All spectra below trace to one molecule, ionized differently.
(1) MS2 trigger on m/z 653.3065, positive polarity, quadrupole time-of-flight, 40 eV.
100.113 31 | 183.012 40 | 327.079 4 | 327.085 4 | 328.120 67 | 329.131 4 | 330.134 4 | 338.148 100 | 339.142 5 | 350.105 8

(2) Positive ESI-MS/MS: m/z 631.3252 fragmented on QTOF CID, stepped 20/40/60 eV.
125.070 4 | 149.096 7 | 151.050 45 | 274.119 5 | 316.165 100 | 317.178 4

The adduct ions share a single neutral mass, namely 315.1586 from 653.3065 as [2M+Na]+; 315.1590 from 631.3252 as [2M+H]+.
1. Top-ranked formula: C17H21N3O3
2. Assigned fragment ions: from the [2M+H]+ precursor, 316.165 C17H22N3O3+; 274.119 C14H16N3O3+; 151.050 C7H7N2O2+; 149.096 C10H13O+; 125.070 C6H9N2O+
3. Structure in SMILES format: CC(C)Oc1cccc(CNC(=O)Nc2ccc(=O)n(C)c2)c1
4. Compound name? 1-(1-methyl-6-oxo-1,6-dihydropyridin-3-yl)-3-{[3-(propan-2-yloxy)phenyl]methyl}urea
